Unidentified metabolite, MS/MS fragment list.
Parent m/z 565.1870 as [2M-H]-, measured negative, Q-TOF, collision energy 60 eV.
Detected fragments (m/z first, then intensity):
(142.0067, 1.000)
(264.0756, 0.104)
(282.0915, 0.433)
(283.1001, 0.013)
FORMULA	C14H18ClNO3
SMILES	CCC1CC(C(=O)Nc2cc(Cl)ccc2O)CCO1
